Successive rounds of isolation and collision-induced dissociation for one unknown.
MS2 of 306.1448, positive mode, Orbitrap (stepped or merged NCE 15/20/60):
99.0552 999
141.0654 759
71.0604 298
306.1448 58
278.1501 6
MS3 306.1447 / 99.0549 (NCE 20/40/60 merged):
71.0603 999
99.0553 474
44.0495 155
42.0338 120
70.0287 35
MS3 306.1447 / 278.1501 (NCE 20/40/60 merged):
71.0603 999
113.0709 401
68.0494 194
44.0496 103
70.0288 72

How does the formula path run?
C15H20N3O4+, minus C11H13NO3 gives C4H7N2O+
C15H20N3O4+, minus CO gives C14H20N3O3+
{"adduct": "[M+H]+", "formula": "C15H19N3O4", "smiles": "N(C(=O)CC1NCCNC1=O)c1ccccc1C(=O)OCC"}
